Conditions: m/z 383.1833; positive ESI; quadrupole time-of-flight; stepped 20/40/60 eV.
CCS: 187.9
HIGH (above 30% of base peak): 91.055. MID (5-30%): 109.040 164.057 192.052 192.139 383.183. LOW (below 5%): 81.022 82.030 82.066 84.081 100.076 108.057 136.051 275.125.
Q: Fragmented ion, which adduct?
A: [M+H]+
Q: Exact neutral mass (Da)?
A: 382.1753
Q: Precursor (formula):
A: C19H23N6O3+
Q: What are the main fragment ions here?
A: 192.139 C12H18NO+, 164.057 C6H6N5O+, 91.055 C7H7+
Q: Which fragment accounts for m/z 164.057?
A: C6H6N5O+
Q: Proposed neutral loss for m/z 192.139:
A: C7H5N5O2
Q: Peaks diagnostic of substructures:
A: 91.055 = benzyl/tropylium, 84.081 = tetrahydropyridinium (piperidine type)
Q: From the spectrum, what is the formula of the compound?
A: C19H22N6O3
Q: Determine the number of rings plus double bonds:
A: 12
Q: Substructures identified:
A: amide; benzene ring; piperidine; pyrazole
Q: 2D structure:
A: Cn1ncc2c(=O)n(CC(=O)N3CCC(OCc4ccccc4)CC3)nnc21
Q: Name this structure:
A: 3-{2-[4-(benzyloxy)piperidin-1-yl]-2-oxoethyl}-7-methyl-3H,4H,7H-pyrazolo[3,4-d][1,2,3]triazin-4-one
